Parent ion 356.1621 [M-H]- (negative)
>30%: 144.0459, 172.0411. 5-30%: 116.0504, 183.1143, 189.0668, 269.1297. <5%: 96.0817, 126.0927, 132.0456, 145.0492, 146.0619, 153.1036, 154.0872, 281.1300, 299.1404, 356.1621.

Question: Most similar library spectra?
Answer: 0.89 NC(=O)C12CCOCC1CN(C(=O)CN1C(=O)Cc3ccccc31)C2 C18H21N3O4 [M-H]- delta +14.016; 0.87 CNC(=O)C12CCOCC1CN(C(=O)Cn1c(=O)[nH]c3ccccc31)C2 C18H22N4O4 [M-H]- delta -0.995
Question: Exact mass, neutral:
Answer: 357.1689
Question: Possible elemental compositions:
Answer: C19H23N3O4 (+1.5 ppm), C16H27N3O4S (-8.0 ppm), C14H21F2N7O2 (-8.7 ppm); 55 CHNOPSFCl formulas within 10 ppm
Question: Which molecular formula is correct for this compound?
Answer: C19H23N3O4
Question: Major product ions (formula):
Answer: 299.1404 C17H19N2O3-; 281.1300 C17H17N2O2-; 269.1297 C16H17N2O2-; 189.0668 C10H9N2O2-; 183.1143 C9H15N2O2-; 172.0411 C10H6NO2-; 144.0459 C9H6NO-; 116.0504 C8H6N-
Question: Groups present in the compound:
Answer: amide; lactam; benzene ring; pyrrolidine
Question: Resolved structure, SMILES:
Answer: CNC(=O)C12CCOCC1CN(C(=O)CN1C(=O)Cc3ccccc31)C2
Question: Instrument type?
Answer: Bruker timsTOF Pro 2
Question: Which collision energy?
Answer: 40 eV
Question: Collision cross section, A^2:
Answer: 180.8
